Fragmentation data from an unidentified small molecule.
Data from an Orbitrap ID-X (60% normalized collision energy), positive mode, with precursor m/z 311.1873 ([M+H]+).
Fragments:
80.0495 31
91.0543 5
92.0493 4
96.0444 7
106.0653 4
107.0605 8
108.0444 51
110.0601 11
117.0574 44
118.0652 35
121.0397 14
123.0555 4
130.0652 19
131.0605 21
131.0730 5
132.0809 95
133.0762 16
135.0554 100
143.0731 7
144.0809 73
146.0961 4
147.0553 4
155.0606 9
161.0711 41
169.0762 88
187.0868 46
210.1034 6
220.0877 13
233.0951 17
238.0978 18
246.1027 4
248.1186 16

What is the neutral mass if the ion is [M+H]+? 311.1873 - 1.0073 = 310.1800 Da.
Neutral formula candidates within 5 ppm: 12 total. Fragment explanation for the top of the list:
C15H23FN4O2 -1.5 ppm, 73%
C18H22N4O +2.1 ppm, 93%
C16H27N2O2P -3.2 ppm, 73%
C8H20F2N10O +3.4 ppm, 51%
C17H27ClN2O -3.8 ppm, 53%
C18H22N4O was retained as the molecular formula: +2.1 ppm, RDBE 10, best fragment agreement.
Fragments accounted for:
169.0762 C11H9N2+, loss of C7H14N2O
144.0809 C10H10N+, loss of C8H13N3O
135.0554 C7H7N2O+, loss of C11H16N2
132.0809 C9H10N+, loss of C9H13N3O
108.0444 C6H6NO+, loss of C12H17N3
Suggested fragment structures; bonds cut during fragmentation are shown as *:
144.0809 *CCC(CC*)c1ccccn1
108.0444 *C(=O)c1cccnc1*
Confirmed: CN(C)C(=O)c1cccnc1N1CCC(c2ccccn2)CC1 (C18H22N4O).
